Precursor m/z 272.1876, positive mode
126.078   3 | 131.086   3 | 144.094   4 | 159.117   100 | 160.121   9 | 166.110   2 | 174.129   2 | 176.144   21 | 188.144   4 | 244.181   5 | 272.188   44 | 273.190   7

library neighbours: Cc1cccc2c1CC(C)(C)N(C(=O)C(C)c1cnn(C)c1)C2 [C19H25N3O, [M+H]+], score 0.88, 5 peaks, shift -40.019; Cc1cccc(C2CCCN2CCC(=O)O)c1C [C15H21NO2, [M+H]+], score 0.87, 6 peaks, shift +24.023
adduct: [M+H]+
formula: C15H21N5
rdbe: 8
groups: tertiary amine; benzene ring; pyrrolidine
smiles: Cc1cccc(C2CCCN2Cc2nnn(C)n2)c1C
instrument: Bruker timsTOF Pro 2
collision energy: 20 eV
ccs: 165.4
